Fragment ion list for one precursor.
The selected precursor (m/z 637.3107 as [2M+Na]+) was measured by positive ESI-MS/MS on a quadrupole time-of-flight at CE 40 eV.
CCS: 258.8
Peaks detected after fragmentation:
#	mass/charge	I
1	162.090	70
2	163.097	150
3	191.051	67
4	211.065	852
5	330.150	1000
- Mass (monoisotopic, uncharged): 307.1606
- Which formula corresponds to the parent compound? C17H25NO2S
- Which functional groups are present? amide; benzene ring
- Annotated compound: N-cyclopentyl-2-[(2,5-dimethylphenyl)methanesulfinyl]propanamide
- Give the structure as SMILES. Cc1ccc(C)c(CS(=O)C(C)C(=O)NC2CCCC2)c1
